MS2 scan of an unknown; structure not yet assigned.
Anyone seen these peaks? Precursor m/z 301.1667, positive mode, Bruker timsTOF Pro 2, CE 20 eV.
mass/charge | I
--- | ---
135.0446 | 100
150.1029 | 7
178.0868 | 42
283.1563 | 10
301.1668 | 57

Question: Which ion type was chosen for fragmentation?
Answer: [M+H]+
Question: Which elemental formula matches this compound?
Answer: C16H20N4O2
Question: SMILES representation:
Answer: COc1ccc(C(=O)NCCNc2nc(C)cnc2C)cc1
